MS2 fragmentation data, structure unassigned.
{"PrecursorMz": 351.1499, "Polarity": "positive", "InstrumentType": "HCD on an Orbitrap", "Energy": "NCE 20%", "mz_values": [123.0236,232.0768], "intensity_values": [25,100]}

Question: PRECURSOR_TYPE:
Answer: [M+H]+
Question: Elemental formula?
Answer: C21H19FN2O2
Question: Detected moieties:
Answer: amide; aniline nitrogen; benzene ring; furan; aryl fluoride
Question: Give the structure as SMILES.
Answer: O=C(NCC(c1ccco1)N1CCc2ccccc21)c1cccc(F)c1
